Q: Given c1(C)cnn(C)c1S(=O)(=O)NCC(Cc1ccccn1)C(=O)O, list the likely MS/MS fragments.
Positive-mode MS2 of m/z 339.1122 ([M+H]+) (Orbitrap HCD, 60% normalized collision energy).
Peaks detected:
ABUNDANT, over 30% | 106.0649 [C7H8N+]; 118.0649 [C8H8N+]; 134.0599 [C8H8NO+]; 146.0599 [C9H8NO+]
LESS ABUNDANT, 5 to 30% | 54.0336 [C3H4N+]; 91.0539 [C7H7+]; 97.0758 [C5H9N2+]; 111.0551; 117.0571 [C8H7N+]; 159.0222 [C5H7N2O2S+]; 164.0706 [C9H10NO2+]
LOW ABUNDANCE, up to 5% | 95.0601 [C5H7N2+]; 96.0441; 120.0806 [C8H10N+]; 145.0759 [C9H9N2+]; 176.0491 [C5H10N3O2S+]
